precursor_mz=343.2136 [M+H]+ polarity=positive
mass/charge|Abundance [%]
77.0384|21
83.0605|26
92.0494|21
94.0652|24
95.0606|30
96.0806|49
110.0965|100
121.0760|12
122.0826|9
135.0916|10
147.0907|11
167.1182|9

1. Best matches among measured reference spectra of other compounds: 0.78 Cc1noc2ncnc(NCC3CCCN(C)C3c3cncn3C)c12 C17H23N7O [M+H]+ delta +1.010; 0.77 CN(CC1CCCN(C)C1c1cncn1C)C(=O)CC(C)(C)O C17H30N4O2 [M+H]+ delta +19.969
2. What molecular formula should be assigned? C19H26N4O2
3. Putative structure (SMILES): C1CCN(C)C(c2cncn2C)C1CNC(=O)COc1ccccc1
4. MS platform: Bruker timsTOF Pro 2
5. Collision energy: 60 eV
6. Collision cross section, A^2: 183.2
